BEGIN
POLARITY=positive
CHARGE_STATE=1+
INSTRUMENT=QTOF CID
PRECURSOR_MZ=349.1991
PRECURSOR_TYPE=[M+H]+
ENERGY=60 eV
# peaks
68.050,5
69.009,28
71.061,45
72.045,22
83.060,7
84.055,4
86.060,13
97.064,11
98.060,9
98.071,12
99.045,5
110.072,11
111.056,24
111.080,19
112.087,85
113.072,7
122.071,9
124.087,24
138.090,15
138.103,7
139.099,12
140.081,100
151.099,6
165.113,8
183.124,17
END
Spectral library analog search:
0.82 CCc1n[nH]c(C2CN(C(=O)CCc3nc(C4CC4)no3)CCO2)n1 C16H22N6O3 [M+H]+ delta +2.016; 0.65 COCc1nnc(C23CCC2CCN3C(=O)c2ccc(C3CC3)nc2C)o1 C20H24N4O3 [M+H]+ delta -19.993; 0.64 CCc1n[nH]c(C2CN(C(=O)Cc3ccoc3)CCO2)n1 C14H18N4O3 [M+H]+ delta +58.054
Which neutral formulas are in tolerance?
C16H29F5S (+2.3 ppm), C16H24N6O3 (+2.4 ppm), C15H29ClN4O3 (-2.9 ppm); 37 CHNOPSFCl formulas within 10 ppm
Assigned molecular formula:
C16H24N6O3
Deduce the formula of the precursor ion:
C16H25N6O3+
What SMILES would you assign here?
CCc1n[nH]c(C2CN(C(=O)CCCc3nc(CC)no3)CCO2)n1
Which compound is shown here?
4-(3-ethyl-1,2,4-oxadiazol-5-yl)-1-[2-(3-ethyl-1H-1,2,4-triazol-5-yl)morpholin-4-yl]butan-1-one
